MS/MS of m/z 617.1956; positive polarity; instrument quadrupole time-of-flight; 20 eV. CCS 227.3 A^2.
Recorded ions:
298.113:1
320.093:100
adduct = [2M+Na]+
formula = C14H19NO4S
fragments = 320.093 C14H19NNaO4S+
